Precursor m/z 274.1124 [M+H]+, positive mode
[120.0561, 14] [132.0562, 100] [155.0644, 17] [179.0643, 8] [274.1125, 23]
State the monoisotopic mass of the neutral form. 273.1048
Which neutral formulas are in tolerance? C8H18F2N3O3P (-1.0 ppm), C13H15N5S (+1.1 ppm), C9H18ClF2N3O2 (-1.6 ppm), C9H20FNO5S (+1.8 ppm), C10H21F2NOS2 (+6.8 ppm); 25 CHNOPSFCl formulas within 10 ppm
Which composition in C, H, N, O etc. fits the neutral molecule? C13H15N5S
Q: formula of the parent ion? C13H16N5S+
Which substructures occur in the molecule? imidazole; thiazole
Inferred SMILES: CCCc1cnc(NCc2cnc3cnccn23)s1
Structure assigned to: N-({imidazo[1,2-a]pyrazin-3-yl}methyl)-5-propyl-1,3-thiazol-2-amine
Instrument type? Bruker timsTOF Pro 2
Collision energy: 20 eV
Collision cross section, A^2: 166.8
